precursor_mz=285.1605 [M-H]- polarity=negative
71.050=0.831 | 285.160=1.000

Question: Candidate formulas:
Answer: C14H26ClF3 (+0.9 ppm), C17H22N2O2 (-1.2 ppm), C12H23ClN6 (+1.8 ppm), C12H25F3N2S (-4.5 ppm); 10 CHNOPSFCl formulas within 5 ppm
Question: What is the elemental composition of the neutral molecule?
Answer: C17H22N2O2
Question: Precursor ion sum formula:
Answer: C17H21N2O2-
Question: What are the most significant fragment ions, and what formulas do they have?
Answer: 71.050 C4H7O-
Question: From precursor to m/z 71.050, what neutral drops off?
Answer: C13H14N2O
Question: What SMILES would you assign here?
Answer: C=C(C)COCCNC(=O)CCc1c[nH]c2ccccc12
Question: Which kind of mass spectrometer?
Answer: Orbitrap ID-X
Question: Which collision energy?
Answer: merged NCE 20/30/60
